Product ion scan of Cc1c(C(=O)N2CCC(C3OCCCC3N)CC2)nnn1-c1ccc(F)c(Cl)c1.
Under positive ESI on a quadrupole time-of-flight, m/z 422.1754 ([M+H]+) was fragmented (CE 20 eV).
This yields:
mz|Relative [%]
127.0869|9
166.1232|7
168.1389|8
183.1498|30
185.1656|9
210.0120|5
211.1447|6
212.0281|11
304.1664|11
377.1416|6
405.1482|10
422.1757|100
CCS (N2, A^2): 203.9
